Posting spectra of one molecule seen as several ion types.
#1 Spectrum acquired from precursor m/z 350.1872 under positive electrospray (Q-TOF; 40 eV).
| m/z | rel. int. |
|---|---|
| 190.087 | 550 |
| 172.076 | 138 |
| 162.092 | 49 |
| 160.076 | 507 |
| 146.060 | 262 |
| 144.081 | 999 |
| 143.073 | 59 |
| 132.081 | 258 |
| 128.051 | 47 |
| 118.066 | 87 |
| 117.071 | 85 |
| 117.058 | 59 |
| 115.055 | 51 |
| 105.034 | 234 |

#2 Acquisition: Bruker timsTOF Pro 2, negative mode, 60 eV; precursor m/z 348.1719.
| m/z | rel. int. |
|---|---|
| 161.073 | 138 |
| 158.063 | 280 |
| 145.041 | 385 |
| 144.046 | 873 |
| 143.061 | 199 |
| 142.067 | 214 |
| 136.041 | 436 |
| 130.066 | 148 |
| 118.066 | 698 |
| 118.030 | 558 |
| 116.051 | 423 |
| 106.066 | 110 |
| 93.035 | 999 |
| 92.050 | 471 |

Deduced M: 349.1799 from 350.1872 as [M+H]+; 349.1792 from 348.1719 as [M-H]-.
Assigned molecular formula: C21H23N3O2. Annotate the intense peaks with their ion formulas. from the [M-H]- precursor, 144.046 C9H6NO-; 118.066 C8H8N-; 118.030 C7H4NO-; 116.051 C8H6N-; 92.050 C6H6N-. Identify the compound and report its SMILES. O=C(NCCc1c[nH]c2ccccc12)c1ccccc1N1CCOCC1.
